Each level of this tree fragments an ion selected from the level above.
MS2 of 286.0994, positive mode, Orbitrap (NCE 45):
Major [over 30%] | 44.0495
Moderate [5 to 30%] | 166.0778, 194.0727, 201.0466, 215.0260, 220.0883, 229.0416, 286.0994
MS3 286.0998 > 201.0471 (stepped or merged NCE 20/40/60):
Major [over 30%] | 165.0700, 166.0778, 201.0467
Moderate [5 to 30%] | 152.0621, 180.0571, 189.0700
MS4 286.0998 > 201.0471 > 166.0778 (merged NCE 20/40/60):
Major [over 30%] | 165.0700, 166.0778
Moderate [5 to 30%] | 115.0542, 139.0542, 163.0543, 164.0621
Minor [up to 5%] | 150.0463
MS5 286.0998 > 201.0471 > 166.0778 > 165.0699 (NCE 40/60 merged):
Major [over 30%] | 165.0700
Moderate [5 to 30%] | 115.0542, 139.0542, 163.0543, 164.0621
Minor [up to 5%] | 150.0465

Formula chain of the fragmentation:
C17H17ClNO+ -(C4H7NO)-> C13H10Cl+ -(Cl)-> C13H10+ -(H)-> C13H9+
Note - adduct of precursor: [M+H]+. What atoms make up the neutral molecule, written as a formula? C17H16ClNO. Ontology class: Dibenzoxepines. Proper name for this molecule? Asenapine. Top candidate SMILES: CN1CC2c3ccccc3Oc3ccc(Cl)cc3C2C1.
